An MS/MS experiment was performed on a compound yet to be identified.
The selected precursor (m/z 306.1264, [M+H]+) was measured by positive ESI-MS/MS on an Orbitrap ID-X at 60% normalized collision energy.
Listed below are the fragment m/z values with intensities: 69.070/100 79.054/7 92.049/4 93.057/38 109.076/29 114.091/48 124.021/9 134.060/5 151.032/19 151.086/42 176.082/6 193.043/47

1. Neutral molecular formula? C15H19N3O2S
2. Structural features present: amide; aniline nitrogen; benzene ring
3. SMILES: CC(=O)Nc1ccc(NC(=S)NC(=O)C2CCCC2)cc1
